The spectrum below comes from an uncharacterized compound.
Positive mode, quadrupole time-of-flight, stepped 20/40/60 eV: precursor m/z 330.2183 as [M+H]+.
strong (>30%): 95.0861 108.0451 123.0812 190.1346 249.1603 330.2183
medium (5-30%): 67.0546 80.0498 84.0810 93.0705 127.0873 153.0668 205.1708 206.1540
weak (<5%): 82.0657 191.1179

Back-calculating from [M+H]+, 330.2183 - 1.0073 yields a neutral mass of 329.2110 Da.
10 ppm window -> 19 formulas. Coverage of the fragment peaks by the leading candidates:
C19H27N3O2 +2.1 ppm, 100%
C17H32NO3P -2.9 ppm, 97%
C12H24FN9O +6.8 ppm, 98%
m/z 153.0668 fits C19H27N3O2 (as C7H9N2O2+) and rules out C12H24FN9O.
Fragment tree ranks C19H27N3O2 first (+2.1 ppm, RDBE 8).
Fragments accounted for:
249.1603 C14H21N2O2+, loss of C5H7N
205.1708 C13H21N2+, loss of C6H7NO2
190.1346 C11H16N3+, loss of C8H12O2
123.0812 C8H11O+, loss of C11H17N3O
108.0451 C6H6NO+, loss of C13H22N2O
95.0861 C7H11+, loss of C12H17N3O2
67.0546 C5H7+, loss of C14H21N3O2
Give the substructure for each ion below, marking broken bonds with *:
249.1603 *C(=O)NCC1CCCN1C(=O)C12CCCCC1C2
123.0812 *C(=O)C12CCCCC1C2
108.0451 *C(=O)c1cccn1C
95.0861 *C12CCCCC1C2
Answer: N-[(1-{bicyclo[4.1.0]heptane-1-carbonyl}pyrrolidin-2-yl)methyl]-1-methyl-1H-pyrrole-2-carboxamide; C19H27N3O2; Cn1cccc1C(=O)NCC1CCCN1C(=O)C12CCCCC1C2
